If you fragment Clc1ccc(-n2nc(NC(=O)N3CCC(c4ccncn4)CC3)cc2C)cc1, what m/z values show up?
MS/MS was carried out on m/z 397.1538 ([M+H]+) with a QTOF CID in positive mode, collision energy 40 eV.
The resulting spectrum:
tall: 234.044 [C11H9ClN3O+]
medium: 147.092 [C9H11N2+], 164.119 [C9H14N3+], 165.022
short: 131.073 [C9H9N+], 167.038, 191.038 [C10H8ClN2+], 194.012
